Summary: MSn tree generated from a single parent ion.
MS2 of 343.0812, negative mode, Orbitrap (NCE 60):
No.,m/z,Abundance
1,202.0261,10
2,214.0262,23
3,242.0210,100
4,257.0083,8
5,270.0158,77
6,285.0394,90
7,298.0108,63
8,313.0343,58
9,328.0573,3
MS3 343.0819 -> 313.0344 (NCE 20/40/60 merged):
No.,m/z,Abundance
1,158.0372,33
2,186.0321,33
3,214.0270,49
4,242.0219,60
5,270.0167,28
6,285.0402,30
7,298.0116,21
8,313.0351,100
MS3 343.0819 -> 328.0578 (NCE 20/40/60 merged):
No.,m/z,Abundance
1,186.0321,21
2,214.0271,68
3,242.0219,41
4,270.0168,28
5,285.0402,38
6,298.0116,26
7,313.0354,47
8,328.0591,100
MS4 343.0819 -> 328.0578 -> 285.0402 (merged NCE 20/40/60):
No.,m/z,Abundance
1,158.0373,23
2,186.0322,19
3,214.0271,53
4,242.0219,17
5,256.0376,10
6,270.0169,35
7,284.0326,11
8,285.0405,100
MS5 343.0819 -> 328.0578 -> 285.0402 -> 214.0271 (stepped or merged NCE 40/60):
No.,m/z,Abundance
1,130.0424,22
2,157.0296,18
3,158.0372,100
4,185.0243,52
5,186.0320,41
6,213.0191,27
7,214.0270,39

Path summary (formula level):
C18H15O7- -(C2H6)-> C16H9O7-
C18H15O7- -(CH3)-> C17H12O7- -(C2H3O)-> C15H9O6-
ADDUCT: [M-H]-
FORMULA: C18H16O7
CLASS: Anthracenes
NP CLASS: Polyketides > Polycyclic aromatic polyketides
SMILES: COc1cc2c(c(O)c1OC)C(=O)c1c(cc(C)c(O)c1OC)C2=O
NAME: Obtusin
